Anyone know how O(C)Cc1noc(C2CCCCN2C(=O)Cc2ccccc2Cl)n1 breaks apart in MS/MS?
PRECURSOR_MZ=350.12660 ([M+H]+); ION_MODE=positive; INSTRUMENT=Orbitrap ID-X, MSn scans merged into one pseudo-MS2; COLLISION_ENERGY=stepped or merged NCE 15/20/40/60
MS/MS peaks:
+++ above 30% of base peak: m/z 84.08055 [C5H10N+]	236.08381 [C13H15ClNO+]
++ 5-30%: m/z 56.04936 [C3H6N+]	125.01503 [C7H6Cl+]	198.12361 [C9H16N3O2+]	350.12568 [C17H21ClN3O3+]
+ below 5%: m/z 89.03844 [C7H5+]
